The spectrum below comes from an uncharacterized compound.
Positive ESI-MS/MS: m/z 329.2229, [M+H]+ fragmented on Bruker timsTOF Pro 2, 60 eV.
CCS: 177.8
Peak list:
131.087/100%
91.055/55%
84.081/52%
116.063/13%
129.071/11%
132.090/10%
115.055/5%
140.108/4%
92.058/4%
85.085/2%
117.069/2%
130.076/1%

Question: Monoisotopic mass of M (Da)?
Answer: 328.2151
Question: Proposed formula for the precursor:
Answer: C20H29N2O2+
Question: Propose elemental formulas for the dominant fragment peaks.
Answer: 131.087 C10H11+; 91.055 C7H7+; 84.081 C5H10N+
Question: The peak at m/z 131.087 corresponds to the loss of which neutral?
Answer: C10H18N2O2
Question: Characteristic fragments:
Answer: 91.055 = benzyl/tropylium; 84.081 = tetrahydropyridinium (piperidine type)
Question: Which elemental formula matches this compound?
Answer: C20H28N2O2
Question: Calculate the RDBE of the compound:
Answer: 8
Question: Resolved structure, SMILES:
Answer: CCC(=O)NC1CCCN(C(=O)CC2CCCc3ccccc32)C1
